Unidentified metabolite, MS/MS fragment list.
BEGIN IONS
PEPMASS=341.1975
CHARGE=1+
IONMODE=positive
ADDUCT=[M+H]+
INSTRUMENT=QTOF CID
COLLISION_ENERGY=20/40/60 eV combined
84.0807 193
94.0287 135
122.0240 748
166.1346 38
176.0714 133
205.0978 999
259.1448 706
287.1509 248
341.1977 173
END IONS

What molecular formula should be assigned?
C19H24N4O2
Proposed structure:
Cc1cnn(CC2CCCN2C(=O)c2ccc(OCC3CC3)nc2)c1
